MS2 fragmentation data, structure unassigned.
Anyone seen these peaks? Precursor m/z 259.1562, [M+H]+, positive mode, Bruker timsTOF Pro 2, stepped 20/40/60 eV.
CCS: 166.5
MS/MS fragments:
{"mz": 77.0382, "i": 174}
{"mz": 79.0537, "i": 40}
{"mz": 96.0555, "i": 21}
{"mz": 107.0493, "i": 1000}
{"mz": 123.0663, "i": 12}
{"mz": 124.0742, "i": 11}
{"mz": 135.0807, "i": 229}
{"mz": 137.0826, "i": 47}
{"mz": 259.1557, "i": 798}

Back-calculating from [M+H]+, 259.1562 - 1.0073 yields a neutral mass of 258.1489 Da.
Taking C14H18N4O from the 11 candidates at 10 ppm (+3.3 ppm error, RDBE 8).
Peak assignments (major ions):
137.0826 C6H9N4+, loss of C8H10O
135.0807 C9H11O+, loss of C5H8N4
107.0493 C7H7O+, loss of C7H12N4; hydroxybenzyl
79.0537 C6H7+, loss of C8H12N4O
77.0382 C6H5+, loss of C8H14N4O; phenyl
Q: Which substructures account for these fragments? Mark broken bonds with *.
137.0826 *CN1CCn2cnnc2C1
135.0807 *Cc1ccc(OCC)cc1
79.0537 *c1ccc(*)cc1
77.0382 *c1ccc(*)cc1
So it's O(CC)c1ccc(CN2CCn3cnnc3C2)cc1, which fits C14H18N4O.
